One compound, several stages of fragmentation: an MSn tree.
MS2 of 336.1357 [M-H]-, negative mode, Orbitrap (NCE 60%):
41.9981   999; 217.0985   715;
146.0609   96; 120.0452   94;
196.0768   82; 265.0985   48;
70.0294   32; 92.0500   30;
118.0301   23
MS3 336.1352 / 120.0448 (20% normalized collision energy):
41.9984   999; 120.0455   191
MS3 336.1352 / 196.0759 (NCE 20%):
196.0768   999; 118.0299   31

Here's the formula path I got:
C19H18N3O3-, minus C12H12N2O2 gives C7H6NO-
C19H18N3O3-, minus C6H8N2O2 gives C13H10NO-
{"formula": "C19H19N3O3", "smiles": "O=C1CCN(C(=O)c2ccc(C(=O)Nc3ccccc3)cc2)CCN1"}
